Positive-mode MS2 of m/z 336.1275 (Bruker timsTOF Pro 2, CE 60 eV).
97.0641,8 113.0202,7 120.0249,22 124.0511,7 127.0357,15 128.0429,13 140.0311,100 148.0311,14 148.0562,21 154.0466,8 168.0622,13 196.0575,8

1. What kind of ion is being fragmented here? [M+H]+
2. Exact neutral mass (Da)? 335.1194
3. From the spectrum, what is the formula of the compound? C15H15F2N5O2
4. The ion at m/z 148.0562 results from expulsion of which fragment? C6H9FN4O2
5. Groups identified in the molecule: amide; lactam; benzene ring; aryl fluoride
6. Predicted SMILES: Cn1nncc1CC(=O)NC1CC(=O)N(c2c(F)cccc2F)C1
